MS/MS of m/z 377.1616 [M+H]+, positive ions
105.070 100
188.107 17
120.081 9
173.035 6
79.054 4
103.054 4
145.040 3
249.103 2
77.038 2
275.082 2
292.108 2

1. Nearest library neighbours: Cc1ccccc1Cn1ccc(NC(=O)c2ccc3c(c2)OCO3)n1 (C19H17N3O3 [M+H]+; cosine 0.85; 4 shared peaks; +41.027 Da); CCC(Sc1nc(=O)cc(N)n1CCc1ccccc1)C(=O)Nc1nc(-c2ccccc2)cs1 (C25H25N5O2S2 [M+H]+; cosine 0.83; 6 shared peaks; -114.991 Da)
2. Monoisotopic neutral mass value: 376.1535
3. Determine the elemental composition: C21H20N4O3
4. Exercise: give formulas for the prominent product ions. 188.107 C12H14NO+, 173.035 C9H5N2O2+, 120.081 C8H10N+, 105.070 C8H9+, 79.054 C6H7+
5. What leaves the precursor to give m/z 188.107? C9H7N3O2
6. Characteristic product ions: 77.038 = phenyl
7. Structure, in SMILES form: O=C(NCc1cccc(CN2CCCC2=O)c1)c1n[nH]c2ccccc2c1=O
8. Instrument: Bruker timsTOF Pro 2
9. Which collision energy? 40 eV
10. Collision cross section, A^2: 183.5
